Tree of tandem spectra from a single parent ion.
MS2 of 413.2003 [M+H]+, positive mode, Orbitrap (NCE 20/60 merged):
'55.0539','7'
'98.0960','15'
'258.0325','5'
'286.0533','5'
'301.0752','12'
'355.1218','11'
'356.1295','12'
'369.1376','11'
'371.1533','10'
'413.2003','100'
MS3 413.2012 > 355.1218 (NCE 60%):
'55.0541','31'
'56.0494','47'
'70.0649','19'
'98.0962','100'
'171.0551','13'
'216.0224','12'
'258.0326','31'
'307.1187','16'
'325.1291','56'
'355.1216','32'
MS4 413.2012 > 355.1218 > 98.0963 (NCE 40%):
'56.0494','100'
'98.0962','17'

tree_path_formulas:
C22H29N4O2S+ -(C4H10)-> C18H19N4O2S+ -(C12H7N3O2S)-> C6H12N+
formula: C22H28N4O2S
smiles: CCCOc1ccc(-c2nc(SC)nc(N3CCC(C)CC3)c2C#N)cc1OC
